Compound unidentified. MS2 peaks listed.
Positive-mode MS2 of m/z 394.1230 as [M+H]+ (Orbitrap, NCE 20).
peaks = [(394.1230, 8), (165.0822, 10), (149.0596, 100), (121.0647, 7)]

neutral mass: 393.1159
formula: C18H20FN3O4S
groups: amide, aniline nitrogen, sulfonamide, benzene ring, aryl fluoride
smiles: CCOc1ccccc1C(=O)NCCN1c2cc(F)ccc2N(C)S1(=O)=O
